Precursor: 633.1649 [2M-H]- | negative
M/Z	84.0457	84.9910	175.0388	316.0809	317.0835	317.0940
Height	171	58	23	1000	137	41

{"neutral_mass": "317.0875", "formula": "C14H14F3NO4", "smiles": "O=C(O)C1(C(=O)NCCc2ccccc2OC(F)(F)F)CC1", "name": "1-({2-[2-(trifluoromethoxy)phenyl]ethyl}carbamoyl)cyclopropane-1-carboxylic acid", "instrument": "Bruker timsTOF Pro 2", "collision_energy": "20/40/60 eV combined", "ccs": "236.3"}
